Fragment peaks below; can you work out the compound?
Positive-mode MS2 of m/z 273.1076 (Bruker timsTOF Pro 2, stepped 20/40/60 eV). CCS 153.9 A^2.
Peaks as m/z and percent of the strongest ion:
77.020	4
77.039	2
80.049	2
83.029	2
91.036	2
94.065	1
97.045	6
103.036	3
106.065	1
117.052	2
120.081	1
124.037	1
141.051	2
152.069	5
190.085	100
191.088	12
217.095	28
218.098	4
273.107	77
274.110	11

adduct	[M+H]+
formula	C10H11F3N6
smiles	FC(F)(F)C1CCCN(c2ccc3nnnn3n2)C1
